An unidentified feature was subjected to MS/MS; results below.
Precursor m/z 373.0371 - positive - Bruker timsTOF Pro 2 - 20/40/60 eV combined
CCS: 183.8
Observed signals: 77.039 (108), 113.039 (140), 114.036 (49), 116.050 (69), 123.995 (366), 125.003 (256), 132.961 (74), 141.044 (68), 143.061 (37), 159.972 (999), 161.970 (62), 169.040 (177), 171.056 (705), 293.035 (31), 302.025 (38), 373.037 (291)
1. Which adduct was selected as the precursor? [M+H]+
2. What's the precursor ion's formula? C16H11Cl2N6O+
3. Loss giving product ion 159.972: C10H7N5O
4. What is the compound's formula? C16H10Cl2N6O
5. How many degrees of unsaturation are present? 14
6. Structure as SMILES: c1nc(Cn2nnc3c(cnn3-c3ccccc3)c2=O)c(Cl)cc1Cl
7. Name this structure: 3-[(3,5-dichloropyridin-2-yl)methyl]-7-phenyl-3H,4H,7H-pyrazolo[3,4-d][1,2,3]triazin-4-one
